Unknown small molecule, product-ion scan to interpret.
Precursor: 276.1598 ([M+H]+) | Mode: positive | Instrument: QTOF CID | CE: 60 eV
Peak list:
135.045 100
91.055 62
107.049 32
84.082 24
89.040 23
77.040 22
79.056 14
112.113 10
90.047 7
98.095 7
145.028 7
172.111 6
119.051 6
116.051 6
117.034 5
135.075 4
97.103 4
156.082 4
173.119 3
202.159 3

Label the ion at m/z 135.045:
C8H7O2+
Product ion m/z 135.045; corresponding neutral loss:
C8H15NO
Diagnostic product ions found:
91.055 = benzyl/tropylium, 84.082 = tetrahydropyridinium (piperidine type), 77.040 = phenyl
What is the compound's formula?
C16H21NO3
Can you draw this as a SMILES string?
CC1(C)CCCN(C(=O)Cc2cccc(C(=O)O)c2)C1
Name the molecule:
3-[2-(3,3-dimethylpiperidin-1-yl)-2-oxoethyl]benzoic acid
